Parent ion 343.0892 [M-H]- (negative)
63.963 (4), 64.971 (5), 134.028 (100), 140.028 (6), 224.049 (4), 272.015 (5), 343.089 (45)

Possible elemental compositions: C15H21ClN2O3S (+1.0 ppm), C14H23Cl2FO4 (+2.1 ppm), C18H14F2N2O3 (-2.2 ppm); 93 CHNOPSFCl formulas within 10 ppm
Best-fit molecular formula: C15H21ClN2O3S
Which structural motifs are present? amide; sulfonamide; benzene ring; pyrrolidine; aryl chloride
Library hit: N-(2-chloro-5-methylphenyl)-4-(pyrrolidine-1-sulfonyl)butanamide
2D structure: Cc1ccc(Cl)c(NC(=O)CCCS(=O)(=O)N2CCCC2)c1
Instrument: Bruker timsTOF Pro 2
Collision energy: 20/40/60 eV combined
Collision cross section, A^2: 175.4
